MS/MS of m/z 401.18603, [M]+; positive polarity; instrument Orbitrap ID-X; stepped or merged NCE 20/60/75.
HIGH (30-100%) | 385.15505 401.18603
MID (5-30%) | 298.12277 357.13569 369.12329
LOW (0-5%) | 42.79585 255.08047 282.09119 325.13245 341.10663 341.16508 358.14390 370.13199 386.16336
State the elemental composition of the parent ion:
C25H25N2O3+
What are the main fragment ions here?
385.15505 C24H21N2O3+; 357.13569 C23H19NO3+; 298.12277 C21H16NO+
Determine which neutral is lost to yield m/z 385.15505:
CH4
Based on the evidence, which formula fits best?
C25H25N2O3+
What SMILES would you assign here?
COC(=O)c1ccccc1-c1c2ccc(=[N+](C)C)cc-2oc2cc(N(C)C)ccc12
What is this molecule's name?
TMRM
